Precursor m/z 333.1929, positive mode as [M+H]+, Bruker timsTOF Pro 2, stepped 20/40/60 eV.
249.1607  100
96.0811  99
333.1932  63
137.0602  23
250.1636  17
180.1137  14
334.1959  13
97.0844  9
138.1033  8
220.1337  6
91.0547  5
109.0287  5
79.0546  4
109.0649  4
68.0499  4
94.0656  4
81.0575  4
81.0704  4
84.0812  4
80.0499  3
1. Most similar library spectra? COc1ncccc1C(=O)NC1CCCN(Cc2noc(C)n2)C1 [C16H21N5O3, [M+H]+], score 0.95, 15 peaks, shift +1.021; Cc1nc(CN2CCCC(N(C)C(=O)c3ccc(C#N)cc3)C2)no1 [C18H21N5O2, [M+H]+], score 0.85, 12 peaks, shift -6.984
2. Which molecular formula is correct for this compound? C17H24N4O3
3. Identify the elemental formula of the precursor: C17H25N4O3+
4. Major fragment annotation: 249.1607 C14H21N2O2+; 220.1337 C13H18NO2+; 180.1137 C9H14N3O+; 138.1033 C7H12N3+; 137.0602 C8H9O2+; 96.0811 C6H10N+; 91.0547 C7H7+; 79.0546 C6H7+
5. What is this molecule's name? N-{1-[(5-methyl-1,2,4-oxadiazol-3-yl)methyl]piperidin-3-yl}-3-(propan-2-yl)furan-2-carboxamide
6. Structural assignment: Cc1nc(CN2CCCC(NC(=O)c3occc3C(C)C)C2)no1
